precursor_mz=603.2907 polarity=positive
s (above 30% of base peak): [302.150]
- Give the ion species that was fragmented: [2M+H]+
- Formula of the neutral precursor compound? C16H19N3O3
- MS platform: Bruker timsTOF Pro 2
- CE: 20 eV
- CCS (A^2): 259.3
